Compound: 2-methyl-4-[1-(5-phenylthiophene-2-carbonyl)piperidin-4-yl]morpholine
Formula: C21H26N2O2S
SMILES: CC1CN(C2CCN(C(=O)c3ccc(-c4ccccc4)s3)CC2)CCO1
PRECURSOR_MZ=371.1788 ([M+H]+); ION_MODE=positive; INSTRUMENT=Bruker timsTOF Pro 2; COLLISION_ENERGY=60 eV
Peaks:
>30% at m/z 115.0548,187.0217 [C11H7OS+].
5-30% at m/z 159.0268 [C10H7S+].
Ion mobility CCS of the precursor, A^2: 190.0
